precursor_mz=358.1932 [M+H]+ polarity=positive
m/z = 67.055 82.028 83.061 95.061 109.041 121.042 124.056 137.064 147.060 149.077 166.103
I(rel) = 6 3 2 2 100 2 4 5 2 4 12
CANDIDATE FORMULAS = C14H30Cl2FN5 (-0.9 ppm), C20H24FN3O2 (+1.9 ppm), C12H31N5O3S2 (-2.5 ppm), C17H28ClF4N (+3.6 ppm), C10H28N7O5P (-8.5 ppm); 48 CHNOPSFCl formulas within 10 ppm
FORMULA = C20H24FN3O2
FRAGMENTS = 166.103 C10H13FN+; 149.077 C10H10F+; 137.064 C8H8FN+; 67.055 C5H7+
SMILES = Cc1c(C(=O)NC2(Cc3ccc(F)cc3)CC2)cnn1C1CCOCC1
INSTRUMENT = Bruker timsTOF Pro 2
COLLISION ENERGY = 60 eV
CCS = 187.6
